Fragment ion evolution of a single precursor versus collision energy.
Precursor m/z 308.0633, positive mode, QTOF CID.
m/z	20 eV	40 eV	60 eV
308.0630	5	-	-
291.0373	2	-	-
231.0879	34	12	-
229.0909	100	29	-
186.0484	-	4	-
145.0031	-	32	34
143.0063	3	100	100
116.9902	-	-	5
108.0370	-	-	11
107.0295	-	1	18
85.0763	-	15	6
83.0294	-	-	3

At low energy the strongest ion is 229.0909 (C11H15ClFN2+), but at high energy 143.0063 (C7H5ClF+) outgrows it.
Q: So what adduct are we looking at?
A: [M+H]+
Q: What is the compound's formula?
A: C11H15ClFN3O2S
Q: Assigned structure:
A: NS(=O)(=O)N1CCN(Cc2c(F)cccc2Cl)CC1
